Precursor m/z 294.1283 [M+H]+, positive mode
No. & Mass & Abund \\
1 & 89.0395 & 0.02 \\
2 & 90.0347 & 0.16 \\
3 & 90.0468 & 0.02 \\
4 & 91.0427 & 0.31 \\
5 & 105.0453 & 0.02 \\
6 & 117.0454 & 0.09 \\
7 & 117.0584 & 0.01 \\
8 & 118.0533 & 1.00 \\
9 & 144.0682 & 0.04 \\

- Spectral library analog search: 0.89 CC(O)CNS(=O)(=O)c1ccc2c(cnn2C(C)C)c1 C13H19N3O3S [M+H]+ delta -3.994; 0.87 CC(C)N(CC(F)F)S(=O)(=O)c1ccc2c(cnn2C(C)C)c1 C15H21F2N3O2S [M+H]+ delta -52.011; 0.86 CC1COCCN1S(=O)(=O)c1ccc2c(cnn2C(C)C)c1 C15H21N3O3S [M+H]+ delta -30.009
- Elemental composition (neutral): C14H19N3O2S
- functional_groups: sulfonamide, benzene ring, pyrazole
- Write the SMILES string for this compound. n1(C(C)C)ncc2cc(S(=O)(=O)NC3(C)CC3)ccc21
- Instrument: Bruker timsTOF Pro 2
- Energy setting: 60 eV
